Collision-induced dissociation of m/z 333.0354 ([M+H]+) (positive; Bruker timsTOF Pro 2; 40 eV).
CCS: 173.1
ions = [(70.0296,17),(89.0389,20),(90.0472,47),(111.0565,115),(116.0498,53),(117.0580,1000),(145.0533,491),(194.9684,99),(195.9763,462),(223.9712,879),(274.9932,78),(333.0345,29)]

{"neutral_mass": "332.0273", "fragments": "274.9932 C11H8BrN4+, 223.9712 C9H7BrNO+, 195.9763 C8H7BrN+, 194.9684 C8H6BrN+, 117.0580 C8H7N+, 116.0498 C8H6N+", "formula": "C14H13BrN4O", "rdbe": "10", "groups": "amide; pyridine; pyrimidine; aryl bromide", "smiles": "O=C(Nc1ccnc(C)n1)c1cc(Br)cnc1C1CC1", "name": "5-bromo-2-cyclopropyl-N-(2-methylpyrimidin-4-yl)pyridine-3-carboxamide"}
